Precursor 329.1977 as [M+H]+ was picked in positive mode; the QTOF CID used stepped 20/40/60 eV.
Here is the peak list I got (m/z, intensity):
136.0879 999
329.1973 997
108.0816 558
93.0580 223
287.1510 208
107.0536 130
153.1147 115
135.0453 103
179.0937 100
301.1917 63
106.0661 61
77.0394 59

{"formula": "C18H24N4O2", "smiles": "CC(C)Oc1ccccc1CC(=O)NC1CCc2nnn(C)c2C1", "name": "N-(1-methyl-4,5,6,7-tetrahydro-1H-1,2,3-benzotriazol-6-yl)-2-[2-(propan-2-yloxy)phenyl]acetamide"}
